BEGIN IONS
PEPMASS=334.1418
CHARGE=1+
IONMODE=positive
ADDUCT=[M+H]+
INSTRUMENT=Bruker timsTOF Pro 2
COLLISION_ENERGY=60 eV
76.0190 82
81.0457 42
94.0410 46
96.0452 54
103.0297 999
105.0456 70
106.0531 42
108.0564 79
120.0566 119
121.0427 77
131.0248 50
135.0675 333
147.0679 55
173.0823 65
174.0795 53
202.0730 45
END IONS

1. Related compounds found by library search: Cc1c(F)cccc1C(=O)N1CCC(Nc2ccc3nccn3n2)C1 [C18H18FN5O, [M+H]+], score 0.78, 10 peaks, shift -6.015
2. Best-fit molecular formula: C17H15N7O
3. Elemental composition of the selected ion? C17H16N7O+
4. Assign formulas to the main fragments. 173.0823 C9H9N4+; 147.0679 C7H7N4+; 135.0675 C6H7N4+; 120.0566 C6H6N3+; 105.0456 C6H5N2+; 103.0297 C6H3N2+; 96.0452 C5H6NO+; 76.0190 C5H2N+
5. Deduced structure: c1(C#N)ccc(C(=O)N2CCC(Nc3ccc4nccn4n3)C2)nc1
6. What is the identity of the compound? 6-[3-({imidazo[1,2-b]pyridazin-6-yl}amino)pyrrolidine-1-carbonyl]pyridine-3-carbonitrile
